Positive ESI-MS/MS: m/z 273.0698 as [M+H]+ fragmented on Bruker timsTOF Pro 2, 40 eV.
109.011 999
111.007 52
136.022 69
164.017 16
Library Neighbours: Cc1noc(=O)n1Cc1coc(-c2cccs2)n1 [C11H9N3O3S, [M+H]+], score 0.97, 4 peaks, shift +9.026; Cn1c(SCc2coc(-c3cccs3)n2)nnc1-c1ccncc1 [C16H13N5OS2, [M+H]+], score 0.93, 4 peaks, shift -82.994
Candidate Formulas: C14H9F5 (+0.3 ppm), C10H15ClF2O4 (-0.6 ppm), C12H6F2N6 (+1.2 ppm), C14H12N2O2S (+2.1 ppm); 39 CHNOPSFCl formulas within 10 ppm
Formula: C14H12N2O2S
Smiles: Cc1ccn(Cc2coc(-c3cccs3)n2)c(=O)c1
